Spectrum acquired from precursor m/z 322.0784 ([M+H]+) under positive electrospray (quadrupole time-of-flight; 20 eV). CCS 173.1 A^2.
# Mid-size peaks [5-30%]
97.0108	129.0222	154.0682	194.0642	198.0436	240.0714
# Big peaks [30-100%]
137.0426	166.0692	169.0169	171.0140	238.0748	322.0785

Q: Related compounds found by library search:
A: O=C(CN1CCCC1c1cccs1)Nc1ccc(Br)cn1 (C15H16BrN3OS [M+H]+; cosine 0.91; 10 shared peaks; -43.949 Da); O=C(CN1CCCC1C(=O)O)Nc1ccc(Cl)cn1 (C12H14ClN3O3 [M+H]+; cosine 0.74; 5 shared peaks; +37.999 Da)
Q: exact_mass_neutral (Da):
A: 321.0703
Q: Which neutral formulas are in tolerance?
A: C15H16ClN3OS (+2.7 ppm), C7H12ClF4N7O (-5.2 ppm), C16H14F2NO2P (-5.9 ppm), C10H10F3N5O4 (+8.2 ppm); 74 CHNOPSFCl formulas within 10 ppm
Q: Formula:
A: C15H16ClN3OS
Q: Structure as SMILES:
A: O=C(CN1CCCC1c1cccs1)Nc1ccc(Cl)cn1
